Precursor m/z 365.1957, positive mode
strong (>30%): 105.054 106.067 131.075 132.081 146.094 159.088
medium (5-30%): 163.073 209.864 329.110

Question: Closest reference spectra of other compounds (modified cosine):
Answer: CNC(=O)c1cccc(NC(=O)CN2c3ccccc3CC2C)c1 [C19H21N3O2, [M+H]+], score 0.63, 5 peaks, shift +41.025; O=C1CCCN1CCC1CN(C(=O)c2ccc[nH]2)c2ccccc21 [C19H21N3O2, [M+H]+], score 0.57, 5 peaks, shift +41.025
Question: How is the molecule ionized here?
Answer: [M+Na]+
Question: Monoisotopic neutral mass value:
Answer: 342.2056
Question: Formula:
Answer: C19H26N4O2
Question: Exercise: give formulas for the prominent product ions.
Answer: 146.094 C8H13NNa+; 132.081 C9H10N+; 131.075 C9H9N+; 106.067 C7H8N+
Question: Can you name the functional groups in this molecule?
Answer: amide; aniline nitrogen; benzene ring
Question: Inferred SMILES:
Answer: CCc1noc(-c2ccc(C)c(NC3CCC(NC(C)=O)CC3)c2)n1
Question: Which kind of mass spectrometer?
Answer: Bruker timsTOF Pro 2
Question: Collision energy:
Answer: 60 eV
Question: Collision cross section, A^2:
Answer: 194.0
